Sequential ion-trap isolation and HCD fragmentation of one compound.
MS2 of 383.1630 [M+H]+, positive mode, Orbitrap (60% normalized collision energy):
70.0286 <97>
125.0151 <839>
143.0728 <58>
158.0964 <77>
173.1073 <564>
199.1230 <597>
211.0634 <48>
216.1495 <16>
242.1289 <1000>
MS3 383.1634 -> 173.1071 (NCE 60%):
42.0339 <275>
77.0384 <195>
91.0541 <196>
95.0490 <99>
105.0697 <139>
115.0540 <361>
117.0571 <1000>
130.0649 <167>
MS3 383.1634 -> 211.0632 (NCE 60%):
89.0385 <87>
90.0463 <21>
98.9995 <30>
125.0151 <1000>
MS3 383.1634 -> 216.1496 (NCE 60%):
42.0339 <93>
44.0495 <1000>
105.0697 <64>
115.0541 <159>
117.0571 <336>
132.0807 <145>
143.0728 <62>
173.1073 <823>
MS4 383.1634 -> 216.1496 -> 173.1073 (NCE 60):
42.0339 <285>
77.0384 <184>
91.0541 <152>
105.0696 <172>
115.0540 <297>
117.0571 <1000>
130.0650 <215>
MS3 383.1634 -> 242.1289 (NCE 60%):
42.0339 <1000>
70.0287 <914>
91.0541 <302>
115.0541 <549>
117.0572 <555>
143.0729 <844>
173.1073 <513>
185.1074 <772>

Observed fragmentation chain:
C21H24ClN4O+ -(C10H11ClN2O)-> C11H13N2+
C21H24ClN4O+ -(C11H12N2)-> C10H12ClN2O+
C21H24ClN4O+ -(C8H6ClNO)-> C13H18N3+ -(C2H5N)-> C11H13N2+
C21H24ClN4O+ -(C7H8ClN)-> C14H16N3O+
Suggest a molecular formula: C21H23ClN4O
Which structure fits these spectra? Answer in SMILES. Cc1nn(CCNC(=O)NCc2ccc(Cl)cc2)c(C)c1-c1ccccc1
